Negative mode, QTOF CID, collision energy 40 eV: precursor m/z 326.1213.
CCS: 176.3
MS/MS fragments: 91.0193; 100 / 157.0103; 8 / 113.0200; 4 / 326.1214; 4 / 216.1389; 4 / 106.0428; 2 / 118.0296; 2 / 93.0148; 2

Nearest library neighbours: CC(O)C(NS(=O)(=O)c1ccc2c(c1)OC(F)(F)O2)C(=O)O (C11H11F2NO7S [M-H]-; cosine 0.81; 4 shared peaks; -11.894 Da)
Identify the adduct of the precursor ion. [M-H]-
Mass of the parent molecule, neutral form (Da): 327.1282
Which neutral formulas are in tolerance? C16H19F2NO4 (+1.1 ppm), C11H23ClFN5OS (-3.1 ppm), C16H22FNO3S (-5.7 ppm), C14H27ClFNS2 (+8.6 ppm); 46 CHNOPSFCl formulas within 10 ppm
What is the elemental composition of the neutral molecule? C16H19F2NO4
Annotate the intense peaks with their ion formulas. 216.1389 C14H18NO-, 157.0103 C7H3F2O2-, 113.0200 C6H3F2-, 91.0193 C6H3O-
Which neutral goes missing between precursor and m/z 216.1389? C2F2O3
Structural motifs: carboxylic acid; tertiary amine; benzene ring; piperidine
What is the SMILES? CC1CCC(C(=O)O)C(C)N1Cc1cccc2c1OC(F)(F)O2
